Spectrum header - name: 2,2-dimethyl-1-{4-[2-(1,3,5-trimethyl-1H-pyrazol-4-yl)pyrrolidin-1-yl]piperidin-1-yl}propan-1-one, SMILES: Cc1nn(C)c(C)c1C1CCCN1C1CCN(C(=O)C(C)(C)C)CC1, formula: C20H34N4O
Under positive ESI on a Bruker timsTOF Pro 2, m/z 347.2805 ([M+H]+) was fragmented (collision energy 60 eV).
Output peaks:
Tall [over 30%]: [163.1233 [C10H15N2+] 148.0995 [C9H12N2+] 147.0922 [C9H11N2+] 123.0921 [C7H11N2+]]
Medium [5 to 30%]: [165.1391 [C10H17N2+] 137.1077 [C8H13N2+] 135.0921 [C8H11N2+] 133.0764 [C8H9N2+] 122.0967 [C8H12N+] 111.0920 [C6H11N2+] 109.0765 [C6H9N2+] 108.0810 [C7H10N+] 107.0729 [C7H9N+] 106.0657 [C7H8N+] 94.0650 [C6H8N+] 82.0652 [C5H8N+]]
